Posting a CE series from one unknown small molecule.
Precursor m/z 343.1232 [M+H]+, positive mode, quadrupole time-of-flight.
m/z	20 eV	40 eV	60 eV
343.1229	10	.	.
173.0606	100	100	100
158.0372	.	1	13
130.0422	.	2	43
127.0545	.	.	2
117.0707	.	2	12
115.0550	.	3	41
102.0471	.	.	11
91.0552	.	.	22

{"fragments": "173.0606 C11H9O2+; 130.0422 C4H8N3S+; 117.0707 C9H9+; 115.0550 C9H7+; 102.0471 C8H6+; 91.0552 C7H7+", "formula": "C17H18N4O2S", "smiles": "c1oc2ccc(CC)cc2c1C(=O)N1CCN(c2ncns2)CC1"}
